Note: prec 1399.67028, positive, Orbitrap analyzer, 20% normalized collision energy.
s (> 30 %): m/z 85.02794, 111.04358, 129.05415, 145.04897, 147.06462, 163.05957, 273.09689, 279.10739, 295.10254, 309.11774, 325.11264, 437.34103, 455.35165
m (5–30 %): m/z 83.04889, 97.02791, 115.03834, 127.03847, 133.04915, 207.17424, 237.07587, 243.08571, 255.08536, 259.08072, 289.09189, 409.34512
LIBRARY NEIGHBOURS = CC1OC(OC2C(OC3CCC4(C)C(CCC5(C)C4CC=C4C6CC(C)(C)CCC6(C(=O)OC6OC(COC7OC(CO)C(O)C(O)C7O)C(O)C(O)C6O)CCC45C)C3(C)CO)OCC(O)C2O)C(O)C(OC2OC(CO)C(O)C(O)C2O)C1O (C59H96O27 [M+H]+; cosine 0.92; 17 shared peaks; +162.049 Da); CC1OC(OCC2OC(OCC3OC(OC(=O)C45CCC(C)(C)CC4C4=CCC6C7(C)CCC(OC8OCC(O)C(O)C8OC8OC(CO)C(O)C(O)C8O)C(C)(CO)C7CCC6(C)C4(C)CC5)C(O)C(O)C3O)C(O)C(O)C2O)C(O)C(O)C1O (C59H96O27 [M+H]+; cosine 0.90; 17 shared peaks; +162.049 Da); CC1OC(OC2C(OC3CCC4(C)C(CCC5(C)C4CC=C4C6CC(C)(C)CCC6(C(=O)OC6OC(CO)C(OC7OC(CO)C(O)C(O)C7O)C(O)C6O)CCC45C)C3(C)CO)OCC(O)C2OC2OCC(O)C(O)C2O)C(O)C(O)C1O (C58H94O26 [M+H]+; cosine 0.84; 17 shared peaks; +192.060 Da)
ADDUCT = [M+H]+
NEUTRAL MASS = 1398.6667
FORMULA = C65H106O32
CLASS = Lipids and lipid-like molecules > Prenol lipids
SMILES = CC1OC(OC2C(OC3CCC4(C)C(CCC5(C)C4CC=C4C6CC(C)(C)CCC6(C(=O)OC6OC(COC7OC(CO)C(O)C(O)C7O)C(O)C(O)C6O)CCC45C)C3(C)CO)OCC(O)C2O)C(O)C(OC2OC(CO)C(OC3OC(CO)C(O)C(O)C3O)C(O)C2O)C1O
NAME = Macranthoidin B
